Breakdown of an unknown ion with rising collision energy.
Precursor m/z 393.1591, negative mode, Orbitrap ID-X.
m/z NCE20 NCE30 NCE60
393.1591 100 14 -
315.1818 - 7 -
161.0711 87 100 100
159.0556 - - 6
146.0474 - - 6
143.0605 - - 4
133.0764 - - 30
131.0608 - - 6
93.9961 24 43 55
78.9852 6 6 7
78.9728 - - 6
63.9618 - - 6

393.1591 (C18H25N4O4S-) is most intense at low collision energy but is overtaken by 161.0711 (C9H9N2O-) at high collision energy.
Name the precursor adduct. [M-H]-
What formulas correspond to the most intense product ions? 161.0711 C9H9N2O-; 133.0764 C8H9N2-; 93.9961 CH4NO2S-
From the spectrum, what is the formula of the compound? C18H26N4O4S
Propose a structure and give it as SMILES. Cc1nn(CCNC(=O)C2CCN(S(C)(=O)=O)CC2)c(C)c1-c1ccco1
